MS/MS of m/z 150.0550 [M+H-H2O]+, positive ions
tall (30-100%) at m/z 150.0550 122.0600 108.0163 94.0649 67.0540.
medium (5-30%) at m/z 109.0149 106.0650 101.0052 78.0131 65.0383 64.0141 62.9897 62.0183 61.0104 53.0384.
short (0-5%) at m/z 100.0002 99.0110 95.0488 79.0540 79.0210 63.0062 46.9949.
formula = C8H9NO3
fragments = 122.0600 C7H8NO+, 106.0650 C7H8N+, 94.0649 C6H8N+
neutral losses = CO (carbon monoxide) to 122.0600
class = Organoheterocyclic compounds > Pyridines and derivatives > Pyridine carboxaldehydes
np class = Alkaloids > Nicotinic acid alkaloids > Pyridine alkaloids
name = pyridoxal
smiles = Cc1ncc(CO)c(C=O)c1O
reported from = Homo sapiens
instrument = Orbitrap ID-X
collision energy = NCE 30
